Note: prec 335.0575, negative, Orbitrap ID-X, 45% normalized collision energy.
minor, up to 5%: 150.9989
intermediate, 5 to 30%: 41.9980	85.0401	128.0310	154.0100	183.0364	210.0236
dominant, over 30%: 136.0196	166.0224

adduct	[M-H]-
formula	C12H9F5N4O2
smiles	Cn1c(C(F)(F)F)nn(CC(=O)Nc2cc(F)ccc2F)c1=O
